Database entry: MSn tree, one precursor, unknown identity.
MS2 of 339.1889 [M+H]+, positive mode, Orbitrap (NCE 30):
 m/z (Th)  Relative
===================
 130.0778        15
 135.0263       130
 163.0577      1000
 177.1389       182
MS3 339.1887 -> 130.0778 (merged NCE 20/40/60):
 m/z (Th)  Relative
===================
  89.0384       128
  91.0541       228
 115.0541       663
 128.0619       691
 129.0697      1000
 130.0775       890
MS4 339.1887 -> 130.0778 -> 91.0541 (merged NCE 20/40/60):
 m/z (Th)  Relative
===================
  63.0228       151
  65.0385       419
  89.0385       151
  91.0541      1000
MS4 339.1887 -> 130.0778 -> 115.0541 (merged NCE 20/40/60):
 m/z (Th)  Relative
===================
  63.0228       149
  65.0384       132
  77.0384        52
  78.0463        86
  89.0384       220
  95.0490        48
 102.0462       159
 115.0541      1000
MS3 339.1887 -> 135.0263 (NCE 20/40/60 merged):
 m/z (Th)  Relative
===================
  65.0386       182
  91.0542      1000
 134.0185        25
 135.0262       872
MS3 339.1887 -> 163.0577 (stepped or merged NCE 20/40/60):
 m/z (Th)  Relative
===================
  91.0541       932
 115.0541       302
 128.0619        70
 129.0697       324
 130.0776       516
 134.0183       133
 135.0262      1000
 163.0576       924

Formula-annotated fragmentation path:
C21H27N2S+ -(C11H17N2S)-> C10H10+ -(C3H3)-> C7H7+
C21H27N2S+ -(C11H17N2S)-> C10H10+ -(CH3)-> C9H7+
C21H27N2S+ -(C13H20N2)-> C8H7S+
C21H27N2S+ -(C11H16N2)-> C10H11S+
Formula: C21H26N2S. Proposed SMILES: c1ccc(CN2CCN(C3CCCSc4ccccc43)CC2)cc1.
